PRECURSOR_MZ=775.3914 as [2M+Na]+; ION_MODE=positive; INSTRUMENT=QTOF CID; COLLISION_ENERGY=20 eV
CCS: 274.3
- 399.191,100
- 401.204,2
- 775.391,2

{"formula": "C21H24N6O", "precursor_ion": "C42H48N12NaO2+", "fragments": "399.191 C21H24N6NaO+"}
